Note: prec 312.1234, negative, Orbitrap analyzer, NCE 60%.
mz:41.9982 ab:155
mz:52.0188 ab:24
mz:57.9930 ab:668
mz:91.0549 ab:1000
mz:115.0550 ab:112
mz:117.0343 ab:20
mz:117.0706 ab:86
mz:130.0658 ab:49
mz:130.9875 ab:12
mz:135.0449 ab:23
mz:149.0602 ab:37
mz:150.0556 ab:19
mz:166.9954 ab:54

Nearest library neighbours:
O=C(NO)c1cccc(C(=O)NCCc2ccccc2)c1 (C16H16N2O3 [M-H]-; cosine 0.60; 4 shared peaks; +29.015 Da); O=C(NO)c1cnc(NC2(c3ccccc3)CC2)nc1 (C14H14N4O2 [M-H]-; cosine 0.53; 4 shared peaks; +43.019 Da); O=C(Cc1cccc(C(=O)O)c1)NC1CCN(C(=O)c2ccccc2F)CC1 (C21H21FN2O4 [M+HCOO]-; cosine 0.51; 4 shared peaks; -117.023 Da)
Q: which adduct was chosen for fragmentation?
[M-H]-
Identify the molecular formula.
C18H19NO4
Assigned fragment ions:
149.0602 C9H9O2-, 130.0658 C9H8N-, 117.0706 C9H9-, 115.0550 C9H7-, 91.0549 C7H7-, 57.9930 CNO2-, 41.9982 CNO-
What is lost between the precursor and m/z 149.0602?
C9H9NO2
Anything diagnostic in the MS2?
41.9982 = cyanate
Unsaturation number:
10
What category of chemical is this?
Phenylpropanoic acids
Which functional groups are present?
carboxylic acid, amide, benzene ring
Proposed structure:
O=C(O)C(Cc1ccccc1)CN(O)C(=O)Cc1ccccc1
What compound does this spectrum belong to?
CPA inhibitor
